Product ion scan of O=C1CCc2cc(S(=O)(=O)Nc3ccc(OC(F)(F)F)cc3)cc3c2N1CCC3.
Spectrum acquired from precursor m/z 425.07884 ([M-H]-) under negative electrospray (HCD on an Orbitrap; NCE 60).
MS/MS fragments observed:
425.07828 18 C19H16F3N2O4S-
356.08273 5 C18H16N2O4S-
292.12079 3
250.05337 100 C12H12NO3S-
202.08652 3
186.09158 15 C12H12NO-
184.07591 4 C12H10NO-
176.03201 24
175.02418 15
110.04057 2
84.99006 42 CF3O-
